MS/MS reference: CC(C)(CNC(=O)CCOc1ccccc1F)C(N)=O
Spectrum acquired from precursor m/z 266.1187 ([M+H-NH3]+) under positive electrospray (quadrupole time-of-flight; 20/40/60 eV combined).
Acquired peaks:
{Mz 70.0653 Int 0.04; Mz 72.0810 Int 1.00; Mz 74.0153 Int 0.05; Mz 75.0232 Int 0.10; Mz 77.0388 Int 0.23; Mz 95.0295 Int 0.47; Mz 97.0450 Int 0.46; Mz 98.0602 Int 0.04; Mz 109.0444 Int 0.02; Mz 125.0400 Int 0.76; Mz 126.0917 Int 0.12; Mz 167.0504 Int 0.35; Mz 196.0772 Int 0.06; Mz 238.1240 Int 0.88; Mz 266.1186 Int 0.17}
